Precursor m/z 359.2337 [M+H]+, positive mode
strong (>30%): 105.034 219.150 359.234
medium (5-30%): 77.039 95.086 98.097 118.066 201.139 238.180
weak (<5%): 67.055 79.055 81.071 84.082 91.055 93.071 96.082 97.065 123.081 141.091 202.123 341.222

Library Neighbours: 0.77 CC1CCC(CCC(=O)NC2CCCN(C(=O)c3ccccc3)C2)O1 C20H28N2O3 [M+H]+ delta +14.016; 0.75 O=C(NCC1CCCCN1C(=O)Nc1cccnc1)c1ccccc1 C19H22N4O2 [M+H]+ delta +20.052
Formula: C21H30N2O3
Diagnostic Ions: 105.034 = benzoyl, 77.039 = phenyl
Smiles: C1CCC(CNC(=O)c2ccccc2)CN1C(=O)CCC1CCOCC1
Name: N-({1-[3-(oxan-4-yl)propanoyl]piperidin-3-yl}methyl)benzamide
Instrument: Bruker timsTOF Pro 2
Collision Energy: stepped 20/40/60 eV
Ccs: 195.3
